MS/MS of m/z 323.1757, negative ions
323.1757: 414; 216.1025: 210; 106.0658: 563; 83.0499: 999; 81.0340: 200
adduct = [M-H]-
neutral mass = 324.1838
formula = C20H24N2O2
precursor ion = C20H23N2O2-
smiles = c1ccc(C)cc1NC(=O)CCCCC(=O)Nc1cccc(C)c1
name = N,N'-bis(3-methylphenyl)hexanediamide
instrument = Orbitrap ID-X
collision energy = stepped or merged NCE 20/30/60
